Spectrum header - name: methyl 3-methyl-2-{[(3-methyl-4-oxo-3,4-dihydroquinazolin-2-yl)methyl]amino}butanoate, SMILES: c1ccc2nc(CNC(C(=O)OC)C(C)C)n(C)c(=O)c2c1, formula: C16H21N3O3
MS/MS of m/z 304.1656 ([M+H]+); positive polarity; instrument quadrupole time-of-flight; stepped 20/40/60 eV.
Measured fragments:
84.081 26.5; 86.096 3.1; 92.050 9.8; 116.108 25.4; 120.045 18.4; 130.030 4.0; 132.045 3.3; 144.103 9.3; 161.072 100.0; 189.090 2.1; 244.145 29.6; 304.166 85.3
